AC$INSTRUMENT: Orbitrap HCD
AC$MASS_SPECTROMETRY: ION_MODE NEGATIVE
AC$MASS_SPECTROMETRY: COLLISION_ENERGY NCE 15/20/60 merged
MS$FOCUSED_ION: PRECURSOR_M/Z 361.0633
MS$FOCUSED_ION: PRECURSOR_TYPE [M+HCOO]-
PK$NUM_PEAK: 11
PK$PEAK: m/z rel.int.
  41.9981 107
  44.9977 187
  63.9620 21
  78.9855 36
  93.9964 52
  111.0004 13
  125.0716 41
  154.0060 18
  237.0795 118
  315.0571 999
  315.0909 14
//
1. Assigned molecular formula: C13H17ClN2O3S
2. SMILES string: c1c(Cl)cccc1C(=O)NC1CCCN(S(C)(=O)=O)C1
